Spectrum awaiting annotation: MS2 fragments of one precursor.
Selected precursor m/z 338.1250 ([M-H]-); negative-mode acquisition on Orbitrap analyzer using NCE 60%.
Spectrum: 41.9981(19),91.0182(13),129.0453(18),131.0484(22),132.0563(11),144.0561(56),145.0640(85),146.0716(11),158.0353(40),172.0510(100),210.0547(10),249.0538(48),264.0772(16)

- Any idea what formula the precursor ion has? C17H16N5O3-
- Provide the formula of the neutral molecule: C17H17N5O3
- Output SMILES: c1cc(NC(=O)c2cccc(OC)c2OC)cc(-n2cnnn2)c1C
